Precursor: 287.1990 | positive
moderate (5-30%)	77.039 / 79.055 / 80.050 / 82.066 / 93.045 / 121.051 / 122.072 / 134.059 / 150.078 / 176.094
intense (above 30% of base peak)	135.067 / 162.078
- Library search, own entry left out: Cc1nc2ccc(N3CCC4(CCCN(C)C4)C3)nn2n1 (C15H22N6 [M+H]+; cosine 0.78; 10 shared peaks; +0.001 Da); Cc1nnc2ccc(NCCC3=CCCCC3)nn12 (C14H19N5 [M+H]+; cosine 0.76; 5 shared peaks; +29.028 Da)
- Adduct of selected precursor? [M+H]+
- Formula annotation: C15H22N6
- Annotated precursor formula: C15H23N6+
- Determine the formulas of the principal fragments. 176.094 C8H10N5+, 162.078 C7H8N5+, 135.067 C6H7N4+, 134.059 C6H6N4+, 80.050 C5H6N+
- Functional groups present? secondary amine, piperidine, pyrrolidine
- Write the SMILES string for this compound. Cc1nc2ccc(N3CCCC(C4CCNC4)C3)nn2n1
- Which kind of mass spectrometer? Bruker timsTOF Pro 2
- Collision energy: 60 eV
